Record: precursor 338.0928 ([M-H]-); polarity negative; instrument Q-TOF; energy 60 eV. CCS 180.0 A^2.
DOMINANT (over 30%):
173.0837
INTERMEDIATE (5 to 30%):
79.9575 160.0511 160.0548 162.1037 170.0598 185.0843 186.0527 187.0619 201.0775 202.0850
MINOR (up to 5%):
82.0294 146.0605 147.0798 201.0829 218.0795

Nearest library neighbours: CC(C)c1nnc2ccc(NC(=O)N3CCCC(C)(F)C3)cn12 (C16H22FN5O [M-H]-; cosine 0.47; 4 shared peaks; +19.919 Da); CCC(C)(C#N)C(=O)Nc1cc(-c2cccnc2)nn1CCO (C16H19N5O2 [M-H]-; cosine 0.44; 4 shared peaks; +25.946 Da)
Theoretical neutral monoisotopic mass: 339.1001
Which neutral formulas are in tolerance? C13H17N5O4S (-0.1 ppm), C9H21F3N3O3PS (+2.2 ppm), C10H15F6N3O3 (-5.0 ppm); 70 CHNOPSFCl formulas within 10 ppm
What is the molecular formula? C13H17N5O4S
Which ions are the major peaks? 160.0548 C5H10N3OS-, 79.9575 O3S-
What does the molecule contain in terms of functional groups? sulfonamide; pyridine; pyrimidine
Please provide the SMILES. CN(C)c1ccc(NS(=O)(=O)c2cn(C)c(=O)n(C)c2=O)cn1
